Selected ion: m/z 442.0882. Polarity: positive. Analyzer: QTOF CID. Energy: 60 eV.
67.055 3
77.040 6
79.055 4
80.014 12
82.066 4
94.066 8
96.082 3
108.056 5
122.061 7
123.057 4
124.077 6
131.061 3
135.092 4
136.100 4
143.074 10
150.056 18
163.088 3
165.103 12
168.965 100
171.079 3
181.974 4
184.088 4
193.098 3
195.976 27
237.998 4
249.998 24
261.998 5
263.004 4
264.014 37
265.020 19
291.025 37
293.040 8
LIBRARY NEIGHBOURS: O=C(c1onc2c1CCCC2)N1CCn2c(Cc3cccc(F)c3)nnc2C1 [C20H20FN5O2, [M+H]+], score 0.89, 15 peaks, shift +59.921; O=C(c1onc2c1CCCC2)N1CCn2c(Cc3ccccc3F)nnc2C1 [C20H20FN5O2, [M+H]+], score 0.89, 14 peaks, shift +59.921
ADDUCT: [M+H]+
FORMULA: C20H20BrN5O2
FRAGMENTS: 293.040 C12H14BrN4+; 291.025 C12H12BrN4+; 264.014 C11H11BrN3+; 249.998 C10H9BrN3+; 168.965 C7H6Br+; 165.103 C9H13N2O+; 150.056 C8H8NO2+; 80.014 C4H2NO+
RDBE: 13
SMILES: O=C(c1onc2c1CCCC2)N1CCn2c(Cc3cccc(Br)c3)nnc2C1
